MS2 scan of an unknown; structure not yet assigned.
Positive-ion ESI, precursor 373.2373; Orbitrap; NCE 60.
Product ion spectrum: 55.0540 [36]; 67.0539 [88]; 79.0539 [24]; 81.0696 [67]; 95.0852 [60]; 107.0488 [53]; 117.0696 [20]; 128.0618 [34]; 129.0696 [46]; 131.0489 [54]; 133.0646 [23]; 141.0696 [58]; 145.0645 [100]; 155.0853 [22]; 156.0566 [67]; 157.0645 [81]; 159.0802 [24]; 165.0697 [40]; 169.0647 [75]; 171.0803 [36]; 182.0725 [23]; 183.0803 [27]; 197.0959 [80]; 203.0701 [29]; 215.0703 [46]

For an [M+H-H2O]+ ion, the uncharged species has mass 373.2373 + 17.0033 = 390.2406 Da.
Q: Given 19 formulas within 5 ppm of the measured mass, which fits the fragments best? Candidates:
C23H34O5 -0.1 ppm, 97%
C21H36F2O2S +0.5 ppm, 37%
C24H35FOS +3.4 ppm, 41%
C24H30N4O -3.5 ppm, 41%
C16H31FN6O4 +3.9 ppm, 41%
The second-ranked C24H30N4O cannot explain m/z 145.0645, whereas C23H34O5 assigns it as C10H9O+.
Assigned: C23H34O5; ppm error -0.1; rings + double bonds 7.
Consistent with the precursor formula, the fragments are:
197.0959 C14H13O+, loss of C9H20O3
169.0647 C12H9O+, loss of C11H24O3
157.0645 C11H9O+, loss of C12H24O3
145.0645 C10H9O+, loss of C13H24O3
67.0539 C5H7+, loss of C18H26O4
Substructures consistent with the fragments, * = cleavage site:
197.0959 *CC1C(O)CC2Cc3c(*)cccc3CC21
The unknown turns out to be Treprostinil; its formula is C23H34O5 and its SMILES is c12c(cccc1OCC(=O)O)CC1C(C2)CC(O)C1CCC(O)CCCCC.
Assign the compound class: Benzenoids > Benzene and substituted derivatives > Phenoxyacetic acid derivatives
